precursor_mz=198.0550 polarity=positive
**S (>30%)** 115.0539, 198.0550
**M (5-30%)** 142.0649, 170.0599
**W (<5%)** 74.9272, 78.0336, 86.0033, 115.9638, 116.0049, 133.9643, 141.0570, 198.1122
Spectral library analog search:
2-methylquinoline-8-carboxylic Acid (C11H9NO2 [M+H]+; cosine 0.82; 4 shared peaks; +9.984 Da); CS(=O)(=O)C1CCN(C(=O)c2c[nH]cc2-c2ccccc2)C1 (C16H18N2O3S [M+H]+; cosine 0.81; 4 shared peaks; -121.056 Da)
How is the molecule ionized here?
[M+H-H2O]+
What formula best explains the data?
C12H9NO3
Structural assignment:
O=C(O)c1ncccc1Oc1ccccc1
Instrument:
Orbitrap ID-X
Which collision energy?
NCE 20/60 merged
